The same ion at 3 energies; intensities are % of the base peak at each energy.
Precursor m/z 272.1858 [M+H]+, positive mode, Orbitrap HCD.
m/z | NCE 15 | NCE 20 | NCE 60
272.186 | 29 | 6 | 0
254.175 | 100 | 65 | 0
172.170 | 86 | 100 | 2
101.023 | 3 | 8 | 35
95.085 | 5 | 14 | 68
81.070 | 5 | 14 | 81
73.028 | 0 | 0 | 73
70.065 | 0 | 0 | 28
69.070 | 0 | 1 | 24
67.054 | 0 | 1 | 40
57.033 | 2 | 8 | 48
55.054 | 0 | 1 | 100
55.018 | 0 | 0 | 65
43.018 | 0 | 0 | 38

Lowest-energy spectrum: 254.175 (C14H24NO3+) on top. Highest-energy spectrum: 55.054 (C4H7+) on top.
Fragment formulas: 254.175 C14H24NO3+; 172.170 C10H22NO+; 101.023 C4H5O3+; 95.085 C7H11+; 81.070 C6H9+; 73.028 C3H5O2+; 70.065 C4H8N+; 69.070 C5H9+
Formula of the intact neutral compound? C14H25NO4
Candidate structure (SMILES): C(CCC)CCCC(=O)C(C)NC(=O)CCC(=O)O
